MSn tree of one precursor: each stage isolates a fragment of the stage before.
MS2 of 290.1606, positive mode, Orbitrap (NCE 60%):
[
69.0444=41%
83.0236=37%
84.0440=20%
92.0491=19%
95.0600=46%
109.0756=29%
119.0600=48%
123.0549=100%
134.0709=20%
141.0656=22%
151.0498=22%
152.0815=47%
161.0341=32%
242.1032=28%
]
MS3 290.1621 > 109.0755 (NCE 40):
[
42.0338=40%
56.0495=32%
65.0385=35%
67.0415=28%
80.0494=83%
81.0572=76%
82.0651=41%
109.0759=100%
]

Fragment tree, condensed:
C14H20N5O2+ -(C8H11N3O2)-> C6H9N2+
{"adduct": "[M+H]+", "formula": "C14H19N5O2", "smiles": "COc1cc(C)nc(N2CC(OC)(c3ccnn3C)C2)n1"}
